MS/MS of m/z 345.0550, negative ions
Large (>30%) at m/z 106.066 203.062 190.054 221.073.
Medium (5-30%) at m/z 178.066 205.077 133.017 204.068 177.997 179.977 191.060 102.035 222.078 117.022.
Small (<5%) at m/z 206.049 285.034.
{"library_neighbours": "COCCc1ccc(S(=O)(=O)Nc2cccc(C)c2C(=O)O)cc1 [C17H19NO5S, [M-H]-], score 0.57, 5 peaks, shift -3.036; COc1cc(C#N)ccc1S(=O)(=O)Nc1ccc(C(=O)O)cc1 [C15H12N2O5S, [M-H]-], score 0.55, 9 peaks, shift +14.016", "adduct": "[M-H]-", "neutral_mass": "346.0623", "candidate_formulas": "C16H14N2O5S (-0.2 ppm), C11H9F3N6O4 (-4.2 ppm), C19H13F3OS (-4.8 ppm), C12H5F3N10 (-8.1 ppm); 123 CHNOPSFCl formulas within 10 ppm", "formula": "C16H14N2O5S", "fragments": "177.997 C8H4NO2S-, 133.017 C7H3NO2-, 106.066 C7H8N-", "groups": "carboxylic acid, methoxy, aniline nitrogen, nitrile, sulfonamide, benzene ring", "smiles": "COc1cc(C#N)ccc1S(=O)(=O)N(C)c1ccccc1C(=O)O", "instrument": "Bruker timsTOF Pro 2", "collision_energy": "40 eV", "ccs": "169.8"}
